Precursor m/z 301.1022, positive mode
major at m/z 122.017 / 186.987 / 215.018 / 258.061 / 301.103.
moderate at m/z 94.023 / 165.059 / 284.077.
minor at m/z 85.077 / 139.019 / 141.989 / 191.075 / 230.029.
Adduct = [M+H]+
Neutral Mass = 300.0944
Formula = C13H17FN2O3S
Fragments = 284.077 C13H15FNO3S+; 258.061 C11H13FNO3S+; 230.029 C9H9FNO3S+; 215.018 C9H8FO3S+; 186.987 C7H4FO3S+; 122.017 C7H3FO+; 94.023 C6H3F+
Neutral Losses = H3N (ammonia) to 284.077
Smiles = CCS(=O)(=O)c1ccc(F)c(C(=O)N2CCNCC2)c1
Instrument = Bruker timsTOF Pro 2
Collision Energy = stepped 20/40/60 eV
Ccs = 194.3
